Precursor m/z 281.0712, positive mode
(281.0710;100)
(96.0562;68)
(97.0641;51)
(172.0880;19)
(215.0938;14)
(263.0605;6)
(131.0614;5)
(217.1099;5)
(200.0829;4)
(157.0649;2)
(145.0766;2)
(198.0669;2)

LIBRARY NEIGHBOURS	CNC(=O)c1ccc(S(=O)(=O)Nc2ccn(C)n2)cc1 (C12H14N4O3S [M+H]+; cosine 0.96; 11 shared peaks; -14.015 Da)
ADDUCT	[M+H]+
NEUTRAL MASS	280.0630
FORMULA	C11H12N4O3S
SMILES	Cn1ccc(NS(=O)(=O)c2ccc(C(N)=O)cc2)n1
INSTRUMENT	Bruker timsTOF Pro 2
COLLISION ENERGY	stepped 20/40/60 eV
CCS	166.3
